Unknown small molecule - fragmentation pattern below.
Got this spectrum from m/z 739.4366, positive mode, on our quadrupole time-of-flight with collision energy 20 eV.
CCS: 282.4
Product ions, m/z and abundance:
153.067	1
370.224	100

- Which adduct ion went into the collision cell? [2M+H]+
- m/z 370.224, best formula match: C20H28N5O2+
- Give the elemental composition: C20H27N5O2
- Groups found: amide, benzene ring
- SMILES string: CN(C)C(=O)Cn1cc(C(=O)N2CCc3ccc(C(C)(C)C)cc3C2)nn1
